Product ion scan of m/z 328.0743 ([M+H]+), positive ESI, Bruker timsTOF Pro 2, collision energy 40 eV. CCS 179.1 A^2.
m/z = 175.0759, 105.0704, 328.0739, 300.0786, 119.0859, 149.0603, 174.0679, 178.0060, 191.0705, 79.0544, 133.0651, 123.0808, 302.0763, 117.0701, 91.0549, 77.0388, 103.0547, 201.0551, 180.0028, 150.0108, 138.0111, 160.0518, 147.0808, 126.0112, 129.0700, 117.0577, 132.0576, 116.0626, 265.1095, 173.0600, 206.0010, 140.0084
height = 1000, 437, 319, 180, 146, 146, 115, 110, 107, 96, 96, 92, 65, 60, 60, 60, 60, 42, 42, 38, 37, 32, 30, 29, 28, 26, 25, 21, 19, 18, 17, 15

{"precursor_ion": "C18H15ClNO3+", "fragments": "300.0786 C17H15ClNO2+; 175.0759 C11H11O2+; 79.0544 C6H7+", "diagnostic_ions": "77.0388 = phenyl", "formula": "C18H14ClNO3", "groups": "amide, benzene ring, aryl chloride", "smiles": "Cc1ccc2c(=O)cc(C(=O)Nc3ccc(Cl)cc3)oc2c1C"}
